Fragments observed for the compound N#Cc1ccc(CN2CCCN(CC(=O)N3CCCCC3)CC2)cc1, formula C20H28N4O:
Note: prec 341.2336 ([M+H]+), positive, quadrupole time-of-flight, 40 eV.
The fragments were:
<peakList>
  <pt mz="70.065" intensity="10"/>
  <pt mz="82.065" intensity="11"/>
  <pt mz="84.081" intensity="32"/>
  <pt mz="98.097" intensity="18"/>
  <pt mz="116.050" intensity="48"/>
  <pt mz="159.092" intensity="32"/>
  <pt mz="171.092" intensity="16"/>
  <pt mz="173.107" intensity="11"/>
  <pt mz="183.093" intensity="15"/>
  <pt mz="185.108" intensity="26"/>
  <pt mz="197.108" intensity="13"/>
  <pt mz="228.150" intensity="100"/>
</peakList>
